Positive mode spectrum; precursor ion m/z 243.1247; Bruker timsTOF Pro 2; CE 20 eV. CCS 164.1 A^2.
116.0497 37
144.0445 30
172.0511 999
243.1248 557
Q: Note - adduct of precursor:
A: [M+H]+
Q: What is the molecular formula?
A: C13H14N4O
Q: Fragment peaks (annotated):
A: 172.0511 C9H6N3O+
Q: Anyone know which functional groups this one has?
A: amide; pyridine; pyrazole
Q: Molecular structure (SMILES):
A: C1(CNC(=O)c2cc(-c3ccncc3)[nH]n2)CC1
